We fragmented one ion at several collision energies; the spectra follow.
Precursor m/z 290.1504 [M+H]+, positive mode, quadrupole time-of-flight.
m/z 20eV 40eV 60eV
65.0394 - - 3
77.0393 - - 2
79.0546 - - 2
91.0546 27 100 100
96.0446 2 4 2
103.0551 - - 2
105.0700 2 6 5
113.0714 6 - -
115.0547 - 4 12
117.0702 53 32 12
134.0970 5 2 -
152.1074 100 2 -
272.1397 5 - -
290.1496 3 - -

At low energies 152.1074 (C9H14NO+) dominates the spectrum; 91.0546 (C7H7+) does so at high energies.
Which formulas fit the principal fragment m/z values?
152.1074 C9H14NO+; 117.0702 C9H9+; 115.0547 C9H7+; 91.0546 C7H7+
Anyone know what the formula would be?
C15H19N3O3
Structure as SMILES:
Cc1cc(CNC(=O)NC(CO)Cc2ccccc2)on1
